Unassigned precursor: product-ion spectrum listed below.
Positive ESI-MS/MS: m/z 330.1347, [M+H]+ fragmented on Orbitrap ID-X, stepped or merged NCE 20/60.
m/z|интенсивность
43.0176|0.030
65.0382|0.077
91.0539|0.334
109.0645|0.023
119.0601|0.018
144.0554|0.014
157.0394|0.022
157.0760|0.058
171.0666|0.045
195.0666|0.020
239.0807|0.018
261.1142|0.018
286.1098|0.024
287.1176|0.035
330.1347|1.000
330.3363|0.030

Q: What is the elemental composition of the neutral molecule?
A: C19H15N5O
Q: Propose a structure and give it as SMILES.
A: Cc1cccc(-c2cc3nc(-c4ccc(C)o4)c(C#N)c(N)n3n2)c1
